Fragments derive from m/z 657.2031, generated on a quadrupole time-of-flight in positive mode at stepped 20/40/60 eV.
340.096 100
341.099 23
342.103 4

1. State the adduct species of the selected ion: [2M+Na]+
2. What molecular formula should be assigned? C17H16FNO4
